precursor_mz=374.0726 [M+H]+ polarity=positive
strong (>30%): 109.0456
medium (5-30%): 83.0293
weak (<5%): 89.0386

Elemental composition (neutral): C16H12FN5O3S
Label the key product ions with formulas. 109.0456 C7H6F+
Going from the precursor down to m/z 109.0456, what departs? C9H7N5O3S
Are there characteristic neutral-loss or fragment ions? 109.0456 = fluorobenzyl
Give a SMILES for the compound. O=C(NCc1ccccc1F)c1nc2n(n1)-c1ccccc1S(=O)(=O)N2
Which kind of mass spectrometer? Bruker timsTOF Pro 2
CE: 60 eV
CCS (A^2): 185.5
